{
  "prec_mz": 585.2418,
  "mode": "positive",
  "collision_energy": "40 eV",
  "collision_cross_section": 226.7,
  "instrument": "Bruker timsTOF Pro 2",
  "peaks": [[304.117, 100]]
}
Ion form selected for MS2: [2M+Na]+. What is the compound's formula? C14H19NO5.
